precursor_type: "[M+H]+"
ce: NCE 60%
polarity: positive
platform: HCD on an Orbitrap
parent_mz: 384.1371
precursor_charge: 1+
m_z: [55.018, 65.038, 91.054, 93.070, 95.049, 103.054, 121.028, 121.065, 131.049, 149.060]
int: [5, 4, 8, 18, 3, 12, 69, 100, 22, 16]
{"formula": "C20H21N3O3S", "smiles": "CCOc1ccccc1C(=O)N1CCC(c2nnc(-c3ccsc3)o2)CC1"}
